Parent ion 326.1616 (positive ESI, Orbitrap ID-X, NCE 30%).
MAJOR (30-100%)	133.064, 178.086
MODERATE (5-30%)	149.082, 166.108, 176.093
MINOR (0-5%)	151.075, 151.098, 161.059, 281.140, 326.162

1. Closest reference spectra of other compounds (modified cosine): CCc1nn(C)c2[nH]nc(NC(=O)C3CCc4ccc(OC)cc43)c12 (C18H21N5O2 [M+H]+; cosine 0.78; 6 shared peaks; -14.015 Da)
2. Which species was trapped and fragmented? [M+H]+
3. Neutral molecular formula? C17H19N5O2
4. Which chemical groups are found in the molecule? amide; phenol; benzene ring; pyrazole
5. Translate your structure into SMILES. CCc1nn(C)c2n[nH]c(NC(=O)C3CCc4cccc(O)c43)c12
6. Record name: N-{4-ethyl-6-methyl-1H,6H-[1,2]diazolo[3,4-c]pyrazol-3-yl}-7-hydroxy-2,3-dihydro-1H-indene-1-carboxamide
